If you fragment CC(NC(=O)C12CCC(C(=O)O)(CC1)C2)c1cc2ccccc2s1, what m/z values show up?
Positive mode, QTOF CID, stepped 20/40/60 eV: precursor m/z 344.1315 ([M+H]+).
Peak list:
m=93.071;h=3, m=115.055;h=3, m=117.071;h=7, m=127.055;h=2, m=128.063;h=32, m=161.043;h=100, m=167.071;h=5, m=184.098;h=9
